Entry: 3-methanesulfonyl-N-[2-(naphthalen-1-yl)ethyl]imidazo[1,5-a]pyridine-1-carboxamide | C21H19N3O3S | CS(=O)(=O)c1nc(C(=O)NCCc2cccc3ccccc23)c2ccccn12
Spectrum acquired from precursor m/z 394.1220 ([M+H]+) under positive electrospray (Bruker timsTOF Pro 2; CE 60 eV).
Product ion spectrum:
78.985; 8 CH3O2S+ | 90.034; 13 | 104.037; 20 | 104.050; 5 | 105.045; 12 | 115.055; 4 | 116.038; 42 C7H4N2+ | 117.045; 40 C7H5N2+ | 127.055; 6 C10H7+ | 129.070; 6 C10H9+ | 144.033; 42 C8H4N2O+ | 145.040; 55 C8H5N2O+ | 153.071; 14 C12H9+ | 154.078; 9 C12H10+ | 155.086; 19 C12H11+ | 223.018; 100
